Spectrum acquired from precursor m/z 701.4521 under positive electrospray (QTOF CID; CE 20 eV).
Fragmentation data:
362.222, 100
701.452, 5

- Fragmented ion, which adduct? [2M+Na]+
- So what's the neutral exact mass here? 339.2311
- Identify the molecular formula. C21H29N3O
- Write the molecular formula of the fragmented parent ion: C42H58N6NaO2+
- How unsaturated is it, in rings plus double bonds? 9
